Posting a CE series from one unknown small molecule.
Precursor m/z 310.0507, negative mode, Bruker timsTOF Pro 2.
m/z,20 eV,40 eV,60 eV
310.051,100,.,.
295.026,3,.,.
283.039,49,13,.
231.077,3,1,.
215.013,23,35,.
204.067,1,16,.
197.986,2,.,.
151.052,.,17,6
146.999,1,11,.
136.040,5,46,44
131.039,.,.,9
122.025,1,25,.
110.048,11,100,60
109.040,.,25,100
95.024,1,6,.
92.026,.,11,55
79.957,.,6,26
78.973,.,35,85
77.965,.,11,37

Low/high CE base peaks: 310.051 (C12H12N3O5S-) / 109.040 (C5H5N2O-).
{"adduct": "[M-H]-", "fragments": "215.013 C7H7N2O4S-; 136.040 C7H6NO2-; 122.025 C6H4NO2-; 110.048 C5H6N2O-; 109.040 C5H5N2O-; 79.957 O3S-; 78.973 HNO2S-; 77.965 NO2S-", "formula": "C12H13N3O5S", "smiles": "c1c(CS(=O)(=O)Nc2onc(C)c2C)cccc1[N+](=O)[O-]"}
